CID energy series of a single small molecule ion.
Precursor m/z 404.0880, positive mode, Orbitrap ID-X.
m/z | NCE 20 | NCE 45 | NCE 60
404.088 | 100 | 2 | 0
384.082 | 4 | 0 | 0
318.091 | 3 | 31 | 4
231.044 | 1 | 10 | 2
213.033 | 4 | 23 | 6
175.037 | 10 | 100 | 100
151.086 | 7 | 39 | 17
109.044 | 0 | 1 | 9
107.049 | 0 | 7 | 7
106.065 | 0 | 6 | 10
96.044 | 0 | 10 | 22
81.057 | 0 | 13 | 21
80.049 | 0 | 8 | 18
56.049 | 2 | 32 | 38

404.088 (C16H17F3N3O4S+) is most intense at low collision energy but is overtaken by 175.037 (C8H6F3O+) at high collision energy.
{"adduct": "[M+H]+", "fragments": "318.091 C15H16N3O3S+, 213.033 C8H9N2O3S+, 175.037 C8H6F3O+, 151.086 C8H11N2O+, 81.057 C5H7N+, 80.049 C5H6N+, 56.049 C3H6N+", "formula": "C16H16F3N3O4S", "smiles": "O=C1NCCCn2cc(S(=O)(=O)NCc3ccc(OC(F)(F)F)cc3)cc21", "name": "1-OXO-N-{[4-(TRIFLUOROMETHOXY)PHENYL]METHYL}-1H,2H,3H,4H,5H-PYRROLO[1,2-A][1,4]DIAZEPINE-8-SULFONAMIDE"}
